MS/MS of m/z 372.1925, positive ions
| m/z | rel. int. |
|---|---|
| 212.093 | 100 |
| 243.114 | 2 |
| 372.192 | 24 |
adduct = [M+H]+
neutral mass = 371.1845
candidate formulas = C20H25N3O4 (+1.9 ppm), C16H29F3NO3P (+4.1 ppm), C20H28ClF2NO (+6.7 ppm); 60 CHNOPSFCl formulas within 10 ppm
formula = C20H25N3O4
groups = carboxylic acid; amide; benzene ring; pyrrolidine
smiles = O=C(CCc1nc(-c2ccc(C(C)C)cc2)no1)N1CCC(C)(C(=O)O)C1
name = 3-methyl-1-(3-{3-[4-(propan-2-yl)phenyl]-1,2,4-oxadiazol-5-yl}propanoyl)pyrrolidine-3-carboxylic acid
instrument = Bruker timsTOF Pro 2
collision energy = 20 eV
ccs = 199.0
